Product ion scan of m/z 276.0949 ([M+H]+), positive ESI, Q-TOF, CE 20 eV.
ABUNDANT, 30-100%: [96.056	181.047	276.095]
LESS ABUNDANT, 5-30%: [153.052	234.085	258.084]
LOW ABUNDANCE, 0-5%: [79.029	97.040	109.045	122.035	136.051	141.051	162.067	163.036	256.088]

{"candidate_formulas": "C14H11F2N3O (+2.2 ppm), C6H15F2N5O3S (+4.6 ppm), C8H14ClN7O2 (-7.7 ppm), C10H17ClF3NO2 (-8.6 ppm); 27 CHNOPSFCl formulas within 10 ppm", "formula": "C14H11F2N3O", "fragments": "181.047 C10H7F2O+; 153.052 C9H7F2+; 96.056 C4H6N3+", "smiles": "Fc1cc(F)ccc1C1CC1C(=O)Nc1cnccn1"}
